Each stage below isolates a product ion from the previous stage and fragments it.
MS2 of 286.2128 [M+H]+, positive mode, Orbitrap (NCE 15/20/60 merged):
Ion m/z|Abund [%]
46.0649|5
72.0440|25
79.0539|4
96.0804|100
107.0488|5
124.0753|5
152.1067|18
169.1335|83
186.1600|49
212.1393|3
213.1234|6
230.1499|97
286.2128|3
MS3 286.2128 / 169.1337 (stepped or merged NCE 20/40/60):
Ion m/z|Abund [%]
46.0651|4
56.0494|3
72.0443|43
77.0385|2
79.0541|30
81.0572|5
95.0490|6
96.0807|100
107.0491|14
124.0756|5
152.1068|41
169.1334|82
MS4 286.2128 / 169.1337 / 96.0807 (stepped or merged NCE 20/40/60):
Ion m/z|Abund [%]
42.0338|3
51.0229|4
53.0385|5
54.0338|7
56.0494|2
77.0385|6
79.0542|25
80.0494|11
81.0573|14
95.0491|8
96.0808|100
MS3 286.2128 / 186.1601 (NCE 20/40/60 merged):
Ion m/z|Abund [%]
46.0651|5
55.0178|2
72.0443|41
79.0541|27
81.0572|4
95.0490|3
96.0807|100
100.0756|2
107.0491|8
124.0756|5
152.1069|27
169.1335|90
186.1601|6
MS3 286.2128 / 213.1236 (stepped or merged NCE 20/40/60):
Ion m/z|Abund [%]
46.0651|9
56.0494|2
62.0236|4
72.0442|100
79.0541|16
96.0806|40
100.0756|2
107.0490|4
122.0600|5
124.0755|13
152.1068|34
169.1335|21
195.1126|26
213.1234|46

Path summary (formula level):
C14H28N3O3+, minus C5H11NO2 gives C9H17N2O+, minus C3H7NO gives C6H10N+
C14H28N3O3+, minus C5H8O2 gives C9H20N3O+
C14H28N3O3+, minus C4H11N gives C10H17N2O3+
- MolecularFormula: C14H27N3O3
- Proposed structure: CN(C)C(=O)C1CCC(N)C(NC(=O)OC(C)(C)C)C1
